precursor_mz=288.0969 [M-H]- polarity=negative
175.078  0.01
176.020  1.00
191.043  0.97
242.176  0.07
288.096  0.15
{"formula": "C12H14F3N3O2", "smiles": "COc1cc(C(F)(F)F)ncc1NC(=O)NCC1CC1", "instrument": "Bruker timsTOF Pro 2", "collision_energy": "20 eV", "ccs": "174.0"}
